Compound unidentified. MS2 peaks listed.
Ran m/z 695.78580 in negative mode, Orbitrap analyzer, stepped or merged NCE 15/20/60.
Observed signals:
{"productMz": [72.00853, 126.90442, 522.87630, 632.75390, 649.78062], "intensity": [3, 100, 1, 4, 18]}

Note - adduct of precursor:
[M+HCOO]-
Ion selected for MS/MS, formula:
C16H13I3NO6-
Which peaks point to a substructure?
126.90442 = iodide
Predicted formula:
C15H12I3NO4
What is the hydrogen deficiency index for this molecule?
9
Groups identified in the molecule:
carboxylic acid; phenol; primary amine; benzene ring
Record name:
liothyronine
Structure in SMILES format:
NC(Cc1cc(I)c(Oc2ccc(O)c(I)c2)c(I)c1)C(=O)O
Taxa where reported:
Homo sapiens
